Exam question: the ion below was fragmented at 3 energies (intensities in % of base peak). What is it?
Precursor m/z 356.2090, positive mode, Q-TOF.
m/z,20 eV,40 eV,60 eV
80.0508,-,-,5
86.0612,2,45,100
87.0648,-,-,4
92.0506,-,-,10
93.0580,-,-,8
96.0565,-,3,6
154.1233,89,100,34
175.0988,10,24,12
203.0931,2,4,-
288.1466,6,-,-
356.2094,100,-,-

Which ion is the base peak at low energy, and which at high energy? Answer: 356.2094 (C19H26N5O2+) and 86.0612 (C4H8NO+), respectively.
How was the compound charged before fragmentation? [M+H]+
Main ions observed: 175.0988 C9H11N4+, 154.1233 C9H16NO+, 92.0506 C6H6N+, 86.0612 C4H8NO+
Neutral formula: C19H25N5O2
Translate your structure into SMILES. O=C(Nc1ccn(Cc2ccncc2)n1)C1COCCN1C1CCCC1
